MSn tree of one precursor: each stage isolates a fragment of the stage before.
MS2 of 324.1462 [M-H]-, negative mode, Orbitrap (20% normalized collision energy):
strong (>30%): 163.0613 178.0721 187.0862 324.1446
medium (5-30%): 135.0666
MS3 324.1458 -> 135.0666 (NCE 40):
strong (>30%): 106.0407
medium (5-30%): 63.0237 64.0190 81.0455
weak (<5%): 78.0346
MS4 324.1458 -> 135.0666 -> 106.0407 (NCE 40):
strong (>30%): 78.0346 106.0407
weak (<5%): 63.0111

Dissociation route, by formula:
C17H18N5O2- -(C11H11NO2)-> C6H7N4- -(CH3N)-> C5H4N3-
FORMULA: C17H19N5O2
SMILES: Cc1cc(-c2nnc(NC(=O)Cc3ccc(C)c(C)c3)o2)n(C)n1
